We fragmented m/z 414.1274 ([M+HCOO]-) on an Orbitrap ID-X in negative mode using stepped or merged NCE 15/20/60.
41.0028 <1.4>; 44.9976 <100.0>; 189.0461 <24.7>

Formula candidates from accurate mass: C21H21FNO2P (-0.5 ppm), C20H17F2N3O2 (+0.9 ppm), C12H16FN9O4 (-4.7 ppm), C12H21F6N3OS (-4.8 ppm); 49 CHNOPSFCl formulas within 5 ppm
Give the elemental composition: C20H17F2N3O2
Best-matching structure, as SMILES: O=C(Cc1ccc(F)cc1)NCCOc1ccc(-c2ccc(F)cc2)nn1
